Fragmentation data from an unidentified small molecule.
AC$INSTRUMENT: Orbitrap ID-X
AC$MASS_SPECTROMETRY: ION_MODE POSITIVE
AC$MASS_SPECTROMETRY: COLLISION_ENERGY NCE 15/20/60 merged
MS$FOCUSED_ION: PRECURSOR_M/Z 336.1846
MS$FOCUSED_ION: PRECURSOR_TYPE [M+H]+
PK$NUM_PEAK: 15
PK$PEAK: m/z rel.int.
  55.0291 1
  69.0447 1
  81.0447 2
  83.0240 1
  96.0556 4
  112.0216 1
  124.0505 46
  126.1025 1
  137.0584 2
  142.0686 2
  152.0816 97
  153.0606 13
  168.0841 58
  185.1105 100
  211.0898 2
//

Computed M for [M+H]+: 336.1846 - 1.0073 = 335.1773
Searched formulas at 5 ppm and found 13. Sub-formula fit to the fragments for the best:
C14H27FN3O3P -0.2 ppm, 78%
C13H23F2N5O3 +1.3 ppm, 47%
C16H25N5OS -2.0 ppm, 100%
Only C16H25N5OS explains m/z 168.0841, assigning it to C9H14NS+; C14H27FN3O3P does not.
With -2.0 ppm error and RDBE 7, C16H25N5OS fits the fragments better than the alternatives.
Fragments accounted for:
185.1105 C9H17N2S+, loss of C7H9N3O
168.0841 C9H14NS+, loss of C7H12N4O
153.0606 C8H11NS+, loss of C8H15N4O
152.0816 C7H10N3O+, loss of C9H16N2S
124.0505 C5H6N3O+, loss of C11H20N2S
96.0556 C4H6N3+, loss of C12H20N2OS
Fragments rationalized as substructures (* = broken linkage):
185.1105 *NC(C)c1nc(C(C)(C)C)cs1
168.0841 *C(C)c1nc(C(C)(C)C)cs1
152.0816 *C(=O)Nc1cc(CC)nn1C
124.0505 *C(=O)Nc1cc(*)nn1C
The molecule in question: 1-[1-(4-tert-butyl-1,3-thiazol-2-yl)ethyl]-3-(3-ethyl-1-methyl-1H-pyrazol-5-yl)urea (C16H25N5OS), SMILES CCc1cc(NC(=O)NC(C)c2nc(C(C)(C)C)cs2)n(C)n1.
